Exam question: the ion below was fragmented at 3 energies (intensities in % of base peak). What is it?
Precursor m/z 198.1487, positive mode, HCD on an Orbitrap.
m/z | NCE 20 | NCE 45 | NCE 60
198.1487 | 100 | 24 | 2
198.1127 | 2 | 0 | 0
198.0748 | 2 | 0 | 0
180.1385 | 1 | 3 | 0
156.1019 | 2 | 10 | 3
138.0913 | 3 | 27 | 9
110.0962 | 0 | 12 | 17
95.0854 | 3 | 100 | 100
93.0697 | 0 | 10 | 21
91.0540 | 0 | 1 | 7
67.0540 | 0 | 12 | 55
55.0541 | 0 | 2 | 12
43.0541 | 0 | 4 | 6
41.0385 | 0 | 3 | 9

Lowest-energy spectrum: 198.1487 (C11H20NO2+) on top. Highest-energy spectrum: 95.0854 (C7H11+) on top.
Anyone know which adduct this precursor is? [M+H]+. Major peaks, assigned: 156.1019 C8H14NO2+, 138.0913 C8H12NO+, 110.0962 C7H12N+, 95.0854 C7H11+, 93.0697 C7H9+, 67.0540 C5H7+, 55.0541 C4H7+. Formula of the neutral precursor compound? C11H19NO2. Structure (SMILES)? CC(C)N1C2CCC1CC(C(=O)O)C2.
